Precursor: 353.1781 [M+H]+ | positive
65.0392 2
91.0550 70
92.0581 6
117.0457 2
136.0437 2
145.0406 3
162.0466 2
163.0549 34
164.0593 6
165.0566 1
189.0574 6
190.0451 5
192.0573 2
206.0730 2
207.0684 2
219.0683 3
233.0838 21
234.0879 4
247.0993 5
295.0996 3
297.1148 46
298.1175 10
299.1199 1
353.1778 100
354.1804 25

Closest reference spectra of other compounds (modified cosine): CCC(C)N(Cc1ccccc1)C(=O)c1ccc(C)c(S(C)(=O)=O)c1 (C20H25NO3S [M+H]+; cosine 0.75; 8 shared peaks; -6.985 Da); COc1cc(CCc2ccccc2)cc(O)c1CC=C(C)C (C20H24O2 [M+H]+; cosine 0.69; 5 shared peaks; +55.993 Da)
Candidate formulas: C11H24N6O7 (+0.5 ppm), C8H24F3N8O2P (-1.1 ppm), C20H21FN4O (+2.5 ppm); 50 CHNOPSFCl formulas within 10 ppm
Molecular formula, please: C20H21FN4O
Assign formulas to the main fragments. 297.1148 C16H14FN4O+, 295.0996 C16H12FN4O+, 247.0993 C12H12FN4O+, 233.0838 C11H10FN4O+, 189.0574 C9H6FN4+
Proposed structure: c1cc(-n2cncn2)c(F)cc1C(=O)N(Cc1ccccc1)C(C)CC
Instrument: Bruker timsTOF Pro 2
Which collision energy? 20/40/60 eV combined
Collision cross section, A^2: 193.8
